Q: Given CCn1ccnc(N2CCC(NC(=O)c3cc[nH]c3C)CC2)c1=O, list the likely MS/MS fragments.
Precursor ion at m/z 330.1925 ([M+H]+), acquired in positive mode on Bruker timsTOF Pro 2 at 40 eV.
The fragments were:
mz,intensity,formula
80.050,3,C5H6N+
108.045,100,C6H6NO+
152.082,23,C7H10N3O+
178.098,6,C9H12N3O+
206.129,25,C11H16N3O+
Ion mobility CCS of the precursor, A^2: 180.1
